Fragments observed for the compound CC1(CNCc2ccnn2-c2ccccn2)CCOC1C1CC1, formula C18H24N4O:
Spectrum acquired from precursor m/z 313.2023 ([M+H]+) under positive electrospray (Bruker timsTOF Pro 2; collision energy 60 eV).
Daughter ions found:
abundant: m/z 105.0456, 131.0611, 158.0718
less abundant: m/z 78.0347, 118.0533, 157.0644
low abundance: m/z 104.0502
